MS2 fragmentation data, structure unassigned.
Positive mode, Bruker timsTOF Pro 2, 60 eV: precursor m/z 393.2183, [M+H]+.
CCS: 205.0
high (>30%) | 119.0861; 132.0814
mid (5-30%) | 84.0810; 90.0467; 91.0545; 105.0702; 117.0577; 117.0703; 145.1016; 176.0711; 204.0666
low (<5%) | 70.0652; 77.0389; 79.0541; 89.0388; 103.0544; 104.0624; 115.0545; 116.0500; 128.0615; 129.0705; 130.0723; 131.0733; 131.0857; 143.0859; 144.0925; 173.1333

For [M+H]+ the neutral molecule weighs 393.2183 - 1.0073 = 392.2110.
Mass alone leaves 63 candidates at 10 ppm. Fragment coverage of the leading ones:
C21H29FN2O4 -0.3 ppm, 98%
C17H28N8OS +0.9 ppm, 90%
C24H28N2O3 +2.6 ppm, 98%
C18H29N6O2P +5.3 ppm, 96%
Tie-break: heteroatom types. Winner C24H28N2O3 (+2.6 ppm, RDBE 12); runner-up C21H29FN2O4 needs more element kinds.
Annotated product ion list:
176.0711 C10H10NO2+, loss of C14H19NO
132.0814 C9H10N+, loss of C15H19NO3
119.0861 C9H11+, loss of C15H18N2O3
117.0703 C9H9+, loss of C15H20N2O3
117.0577 C8H7N+, loss of C16H22NO3
91.0545 C7H7+, loss of C17H22N2O3; benzyl/tropylium
90.0467 C7H6+, loss of C17H23N2O3
Substructure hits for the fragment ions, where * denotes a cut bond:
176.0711 *Cc1ccc(N2CCOC2=O)cc1
119.0861 *C(*)c1ccc(CC)cc1
117.0703 *C(*)c1ccc(CC)cc1
So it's CCc1ccc(C2CCCN(C(=O)Cc3ccc(N4CCOC4=O)cc3)C2)cc1, which fits C24H28N2O3.
